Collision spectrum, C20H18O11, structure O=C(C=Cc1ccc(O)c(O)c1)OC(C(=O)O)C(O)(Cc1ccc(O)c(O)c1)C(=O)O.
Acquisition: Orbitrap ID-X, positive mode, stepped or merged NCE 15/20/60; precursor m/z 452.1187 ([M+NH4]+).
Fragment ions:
strong (>30%): 163.0390 [C9H7O3+]
medium (5-30%): 89.0383 [C7H5+] 117.0333 [C8H5O+] 135.0440 [C8H7O2+] 145.0284 [C9H5O2+]
weak (<5%): 107.0490 [C7H7O+] 193.0863 239.1495
